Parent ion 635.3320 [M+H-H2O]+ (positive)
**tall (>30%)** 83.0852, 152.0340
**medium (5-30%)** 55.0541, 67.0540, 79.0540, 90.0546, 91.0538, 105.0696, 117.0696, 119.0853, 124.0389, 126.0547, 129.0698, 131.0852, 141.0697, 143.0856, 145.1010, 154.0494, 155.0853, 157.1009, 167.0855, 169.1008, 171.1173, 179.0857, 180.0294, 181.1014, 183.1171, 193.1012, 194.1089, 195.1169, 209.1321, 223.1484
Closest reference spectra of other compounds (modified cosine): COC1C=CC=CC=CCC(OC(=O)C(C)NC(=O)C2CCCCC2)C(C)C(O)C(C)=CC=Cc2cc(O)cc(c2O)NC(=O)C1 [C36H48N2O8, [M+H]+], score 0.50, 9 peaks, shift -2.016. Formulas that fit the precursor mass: C45H45FO3 (0.0 ppm), C36H48N2O9 (-1.1 ppm), C34H47F3N2O7 (+2.7 ppm); 288 CHNOPSFCl formulas within 5 ppm. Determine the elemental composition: C36H48N2O9. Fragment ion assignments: 124.0389 C6H6NO2+, 83.0852 C6H11+, 55.0541 C4H7+. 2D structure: C1CCCCC1C(=O)NC(C)C(=O)OC1CC=CC=CC=CC(OC)CC(=O)NC2=CC(=O)C(O)=C(CCC=C(C)C(O)C1C)C2=O. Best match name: Hydroxymycotrienin A. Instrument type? Orbitrap ID-X. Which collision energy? NCE 60.
